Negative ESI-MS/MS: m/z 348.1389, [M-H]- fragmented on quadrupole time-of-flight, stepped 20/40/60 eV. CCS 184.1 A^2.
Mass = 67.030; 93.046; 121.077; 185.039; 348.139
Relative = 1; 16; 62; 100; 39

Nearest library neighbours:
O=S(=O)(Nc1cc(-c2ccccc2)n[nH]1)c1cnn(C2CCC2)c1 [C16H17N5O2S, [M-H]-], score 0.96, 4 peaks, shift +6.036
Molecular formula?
C17H23N3O3S
Key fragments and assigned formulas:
185.039 C7H9N2O2S-, 121.077 C7H9N2-, 93.046 C5H5N2-
What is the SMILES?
CC(C)(C)c1cccc(NS(=O)(=O)c2cnn(C3CCC3)c2)c1O
Give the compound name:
N-(3-tert-butyl-2-hydroxyphenyl)-1-cyclobutyl-1H-pyrazole-4-sulfonamide
